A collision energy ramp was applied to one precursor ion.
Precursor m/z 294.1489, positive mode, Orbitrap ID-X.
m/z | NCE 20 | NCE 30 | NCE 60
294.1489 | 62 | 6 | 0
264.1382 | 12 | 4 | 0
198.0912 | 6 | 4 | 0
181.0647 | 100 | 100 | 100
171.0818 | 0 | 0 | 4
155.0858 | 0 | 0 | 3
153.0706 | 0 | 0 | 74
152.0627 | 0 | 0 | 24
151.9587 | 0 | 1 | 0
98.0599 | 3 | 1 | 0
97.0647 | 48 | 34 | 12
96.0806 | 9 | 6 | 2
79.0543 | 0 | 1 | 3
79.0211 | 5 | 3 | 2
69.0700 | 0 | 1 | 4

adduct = [M+H-H2O]+
fragments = 264.1382 C18H18NO+; 181.0647 C13H9O+; 153.0706 C12H9+; 152.0627 C12H8+; 97.0647 C6H9O+
formula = C19H21NO3
smiles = O=C(NCC1(O)CCOCC1)c1ccc(-c2ccccc2)cc1
